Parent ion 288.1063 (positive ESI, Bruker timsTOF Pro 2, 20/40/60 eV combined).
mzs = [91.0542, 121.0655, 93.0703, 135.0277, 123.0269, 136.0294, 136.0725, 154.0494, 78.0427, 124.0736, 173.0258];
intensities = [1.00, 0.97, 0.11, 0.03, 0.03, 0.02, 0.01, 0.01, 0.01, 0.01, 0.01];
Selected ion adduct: [M+H]+. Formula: C16H17NO2S. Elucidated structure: COc1ccccc1CNC(=O)CSc1ccccc1.
